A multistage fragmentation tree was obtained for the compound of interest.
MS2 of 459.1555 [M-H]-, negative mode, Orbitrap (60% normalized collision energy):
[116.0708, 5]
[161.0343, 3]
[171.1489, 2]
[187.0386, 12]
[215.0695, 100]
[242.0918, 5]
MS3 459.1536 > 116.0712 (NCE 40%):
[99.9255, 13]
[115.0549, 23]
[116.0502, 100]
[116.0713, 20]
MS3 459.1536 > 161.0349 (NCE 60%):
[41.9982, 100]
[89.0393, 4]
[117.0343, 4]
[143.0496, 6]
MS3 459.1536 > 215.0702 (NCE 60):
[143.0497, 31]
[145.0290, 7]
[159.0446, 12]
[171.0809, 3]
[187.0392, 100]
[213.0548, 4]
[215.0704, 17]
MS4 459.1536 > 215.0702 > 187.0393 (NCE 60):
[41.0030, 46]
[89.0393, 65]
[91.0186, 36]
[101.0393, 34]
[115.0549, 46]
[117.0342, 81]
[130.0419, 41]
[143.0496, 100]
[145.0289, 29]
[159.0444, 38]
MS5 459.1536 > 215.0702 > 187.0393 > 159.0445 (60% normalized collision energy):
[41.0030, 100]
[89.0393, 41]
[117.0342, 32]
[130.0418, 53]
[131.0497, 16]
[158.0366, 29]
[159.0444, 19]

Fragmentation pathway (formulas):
C26H23N2O6- -(C13H12N2O3)-> C13H11O3- -(C2H4)-> C11H7O3- -(CO)-> C10H7O2-
FORMULA: C26H24N2O6
SMILES: O=C(COc1ccc2c3c(c(=O)oc2c1)CCCC3)NC(Cc1c[nH]c2ccccc12)C(=O)O
